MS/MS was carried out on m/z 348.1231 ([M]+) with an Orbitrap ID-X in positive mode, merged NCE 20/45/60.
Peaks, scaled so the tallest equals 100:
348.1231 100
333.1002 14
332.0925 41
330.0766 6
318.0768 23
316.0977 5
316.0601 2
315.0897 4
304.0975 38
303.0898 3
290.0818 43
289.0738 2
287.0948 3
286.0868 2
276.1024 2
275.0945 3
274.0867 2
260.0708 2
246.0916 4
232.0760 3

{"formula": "C21H18NO4+", "smiles": "COc1ccc2c(c[n+](C)c3c4cc5c(cc4ccc23)OCO5)c1OC", "name": "chelerythrine", "reported_from": "Sanguinaria canadensis, Eschscholzia californica, Chelidonium majus, Zanthoxylum nitidum and others"}
